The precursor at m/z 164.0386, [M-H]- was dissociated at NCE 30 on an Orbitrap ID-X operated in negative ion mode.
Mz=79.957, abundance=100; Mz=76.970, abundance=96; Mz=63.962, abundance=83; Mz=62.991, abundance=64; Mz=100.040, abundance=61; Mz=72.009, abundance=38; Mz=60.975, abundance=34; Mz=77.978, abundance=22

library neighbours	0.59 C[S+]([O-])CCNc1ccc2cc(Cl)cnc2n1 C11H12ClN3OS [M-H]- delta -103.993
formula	C5H11NO3S
fragments	100.040 C4H6NO2-, 79.957 O3S-, 62.991 CH3OS-
np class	Amino acids and Peptides / Small peptides / Aminoacids
smiles	C[S+]([O-])CCC(N)C(=O)O
reported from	Bombyx mori
